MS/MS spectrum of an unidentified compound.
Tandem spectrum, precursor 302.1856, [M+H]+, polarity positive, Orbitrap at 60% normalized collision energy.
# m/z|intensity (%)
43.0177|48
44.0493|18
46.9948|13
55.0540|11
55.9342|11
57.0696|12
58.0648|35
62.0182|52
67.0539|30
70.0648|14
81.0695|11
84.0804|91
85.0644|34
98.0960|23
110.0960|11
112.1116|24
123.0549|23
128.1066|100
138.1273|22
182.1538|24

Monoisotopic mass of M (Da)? 301.1790. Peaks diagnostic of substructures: 84.0804 = tetrahydropyridinium (piperidine type). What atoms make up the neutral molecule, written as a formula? C17H23N3O2. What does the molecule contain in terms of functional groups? tertiary amine; nitrile; pyridine; piperidine. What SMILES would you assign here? C(C1CCCO1)N1CCCC(COc2cc(C#N)ccn2)C1.
